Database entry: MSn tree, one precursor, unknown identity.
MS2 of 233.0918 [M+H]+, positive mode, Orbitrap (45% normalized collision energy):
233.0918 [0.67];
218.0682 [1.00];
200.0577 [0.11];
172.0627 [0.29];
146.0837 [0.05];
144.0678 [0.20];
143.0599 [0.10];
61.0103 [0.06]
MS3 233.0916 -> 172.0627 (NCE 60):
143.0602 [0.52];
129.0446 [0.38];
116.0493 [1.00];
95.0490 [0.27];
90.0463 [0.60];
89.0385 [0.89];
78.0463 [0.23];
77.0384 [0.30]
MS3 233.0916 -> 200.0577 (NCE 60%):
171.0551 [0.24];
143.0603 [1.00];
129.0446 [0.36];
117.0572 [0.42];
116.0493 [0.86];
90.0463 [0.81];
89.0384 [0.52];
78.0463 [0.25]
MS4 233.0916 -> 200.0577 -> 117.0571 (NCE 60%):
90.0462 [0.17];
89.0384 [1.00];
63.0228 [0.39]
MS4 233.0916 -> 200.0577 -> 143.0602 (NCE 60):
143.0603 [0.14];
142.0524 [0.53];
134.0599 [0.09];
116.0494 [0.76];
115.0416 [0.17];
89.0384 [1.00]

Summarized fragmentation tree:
C12H13N2O3+ -(C2H5O2)-> C10H8N2O+
C12H13N2O3+ -(CH5O)-> C11H8N2O2+ -(C3HNO2)-> C8H7N+
C12H13N2O3+ -(CH5O)-> C11H8N2O2+ -(C2HO2)-> C9H7N2+
1. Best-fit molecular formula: C12H12N2O3
2. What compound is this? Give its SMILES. C1CC2C(=O)Nc3cc(C(=O)O)ccc3N2C1
